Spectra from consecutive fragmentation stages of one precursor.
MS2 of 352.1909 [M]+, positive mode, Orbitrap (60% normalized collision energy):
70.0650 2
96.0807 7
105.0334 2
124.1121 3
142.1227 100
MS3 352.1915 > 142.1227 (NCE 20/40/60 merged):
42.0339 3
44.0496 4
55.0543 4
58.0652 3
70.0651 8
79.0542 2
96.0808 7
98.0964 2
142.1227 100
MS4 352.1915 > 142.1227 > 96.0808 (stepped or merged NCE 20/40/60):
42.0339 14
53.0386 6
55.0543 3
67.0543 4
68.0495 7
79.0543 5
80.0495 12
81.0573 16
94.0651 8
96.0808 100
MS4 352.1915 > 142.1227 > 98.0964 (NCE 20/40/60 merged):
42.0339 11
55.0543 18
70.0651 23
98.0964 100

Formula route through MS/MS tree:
C22H26NO3+ -(C14H10O2)-> C8H16NO+ -(C2H6O)-> C6H10N+
C22H26NO3+ -(C14H10O2)-> C8H16NO+ -(C2H4O)-> C6H12N+
Write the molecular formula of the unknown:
C22H26NO3+
What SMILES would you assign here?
C[N+]12CCC(CC1)C(OC(=O)C(O)(c1ccccc1)c1ccccc1)C2
